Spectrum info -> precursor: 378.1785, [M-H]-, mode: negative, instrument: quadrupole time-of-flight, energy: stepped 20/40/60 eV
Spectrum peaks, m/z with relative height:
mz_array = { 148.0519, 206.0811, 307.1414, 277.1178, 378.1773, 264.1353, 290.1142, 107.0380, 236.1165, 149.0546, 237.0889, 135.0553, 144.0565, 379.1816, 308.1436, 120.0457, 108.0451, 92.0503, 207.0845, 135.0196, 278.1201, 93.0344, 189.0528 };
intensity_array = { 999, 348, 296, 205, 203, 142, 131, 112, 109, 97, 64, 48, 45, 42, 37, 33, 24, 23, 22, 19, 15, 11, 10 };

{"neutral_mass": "379.1856", "precursor_ion": "C17H24N5O5-", "fragments": "307.1414 C14H19N4O4-; 290.1142 C14H16N3O4-; 277.1178 C14H17N2O4-; 264.1353 C13H18N3O3-; 236.1165 C10H14N5O2-; 148.0519 C7H6N3O-; 144.0565 C8H6N3-; 135.0553 C7H7N2O-", "formula": "C17H25N5O5", "rdbe": "8", "groups": "amide; urea; carbamate", "smiles": "CCNC(=O)NC(=O)Cn1nc2c(cc1=O)CN(C(=O)OC(C)(C)C)CC2"}
